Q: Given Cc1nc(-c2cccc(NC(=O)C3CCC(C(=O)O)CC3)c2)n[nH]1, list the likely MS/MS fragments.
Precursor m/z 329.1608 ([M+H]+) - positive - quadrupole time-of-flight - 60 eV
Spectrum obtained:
strong [above 30% of base peak]: m/z 79.0548 [C6H7+],81.0703 [C6H9+],175.0982 [C9H11N4+]
medium [5-30%]: m/z 92.0499 [C6H6N+],107.0608,119.0607,134.0716,158.0716 [C9H8N3+]
